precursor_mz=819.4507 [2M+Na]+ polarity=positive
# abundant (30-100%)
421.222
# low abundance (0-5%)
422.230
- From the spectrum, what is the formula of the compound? C22H30N4O3
- Which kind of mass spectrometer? Bruker timsTOF Pro 2
- Collision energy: 40 eV
- CCS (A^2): 296.1
